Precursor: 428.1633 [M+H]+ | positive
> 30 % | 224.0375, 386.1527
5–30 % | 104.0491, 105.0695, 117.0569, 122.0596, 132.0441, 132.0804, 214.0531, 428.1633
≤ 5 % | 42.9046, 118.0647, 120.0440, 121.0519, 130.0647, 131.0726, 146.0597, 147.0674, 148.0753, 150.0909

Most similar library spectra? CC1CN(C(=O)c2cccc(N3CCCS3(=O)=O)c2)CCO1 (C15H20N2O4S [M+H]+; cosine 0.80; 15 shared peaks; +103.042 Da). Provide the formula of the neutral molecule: C22H25N3O4S. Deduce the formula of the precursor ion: C22H26N3O4S+. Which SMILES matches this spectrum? CC(=O)c1ccc(N2CCN(C(=O)c3cccc(N4CCCS4(=O)=O)c3)CC2)cc1. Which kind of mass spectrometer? Orbitrap ID-X. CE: NCE 20/30/60 merged.
